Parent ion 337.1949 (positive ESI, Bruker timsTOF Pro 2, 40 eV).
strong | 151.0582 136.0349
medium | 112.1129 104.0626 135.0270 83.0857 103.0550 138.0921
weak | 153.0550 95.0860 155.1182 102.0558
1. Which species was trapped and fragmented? [M+H]+
2. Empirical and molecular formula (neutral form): C18H28N2O2S
3. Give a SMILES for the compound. COC1(C)CCCN(C(=O)NC(C)c2ccc(SC)cc2)CC1
